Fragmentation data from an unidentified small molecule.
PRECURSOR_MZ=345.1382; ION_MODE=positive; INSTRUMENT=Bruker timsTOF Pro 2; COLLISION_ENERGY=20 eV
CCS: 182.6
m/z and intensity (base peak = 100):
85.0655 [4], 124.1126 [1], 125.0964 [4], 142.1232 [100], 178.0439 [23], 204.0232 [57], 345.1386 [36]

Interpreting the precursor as [M+H]+ gives M = 345.1382 - 1.0073, i.e. 344.1309 Da.
Accurate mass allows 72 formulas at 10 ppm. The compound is C17H20N4O2S (+0.7 ppm, 10 rings plus double bonds).
Fragment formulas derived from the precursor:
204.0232 C9H6N3OS+, loss of C8H15NO
178.0439 C8H8N3S+, loss of C9H13NO2
142.1232 C8H16NO+, loss of C9H5N3OS
125.0964 C8H13O+, loss of C9H8N4OS
85.0655 C5H9O+, loss of C12H12N4OS
These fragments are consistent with 3-[1-(oxan-2-yl)cyclopropyl]-1-(5-phenyl-1,3,4-thiadiazol-2-yl)urea, C17H20N4O2S (C1CC1(NC(=O)Nc1nnc(-c2ccccc2)s1)C1CCCCO1).
